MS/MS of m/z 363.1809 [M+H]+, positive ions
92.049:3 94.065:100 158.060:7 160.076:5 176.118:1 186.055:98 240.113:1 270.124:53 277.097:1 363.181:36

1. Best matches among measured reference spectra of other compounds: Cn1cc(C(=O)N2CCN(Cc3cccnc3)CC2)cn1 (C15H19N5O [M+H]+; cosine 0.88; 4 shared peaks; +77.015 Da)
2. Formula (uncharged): C21H22N4O2
3. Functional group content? amide; methoxy; tertiary amine; benzene ring; pyridine; piperazine
4. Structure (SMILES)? O(C)c1ccc2nccc(C(=O)N3CCN(Cc4cccnc4)CC3)c2c1
5. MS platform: Orbitrap ID-X
6. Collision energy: NCE 30
